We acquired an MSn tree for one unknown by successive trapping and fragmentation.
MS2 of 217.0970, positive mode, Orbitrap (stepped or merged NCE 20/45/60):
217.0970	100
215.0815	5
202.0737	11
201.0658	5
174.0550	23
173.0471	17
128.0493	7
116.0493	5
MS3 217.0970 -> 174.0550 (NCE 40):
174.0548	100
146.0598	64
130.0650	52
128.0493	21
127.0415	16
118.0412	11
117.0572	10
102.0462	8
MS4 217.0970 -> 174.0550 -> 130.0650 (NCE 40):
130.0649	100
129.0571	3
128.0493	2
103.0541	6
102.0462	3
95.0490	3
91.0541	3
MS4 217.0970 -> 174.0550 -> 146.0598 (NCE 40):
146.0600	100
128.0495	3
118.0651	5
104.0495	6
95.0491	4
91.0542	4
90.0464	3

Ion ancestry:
C12H13N2O2+ -(C2H5N)-> C10H8NO2+ -(CO2)-> C9H8N+
C12H13N2O2+ -(C2H5N)-> C10H8NO2+ -(CO)-> C9H8NO+
ADDUCT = [M+H]+
FORMULA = C12H12N2O2
SMILES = CN(C)c1cc(C(=O)O)c2ccccc2n1
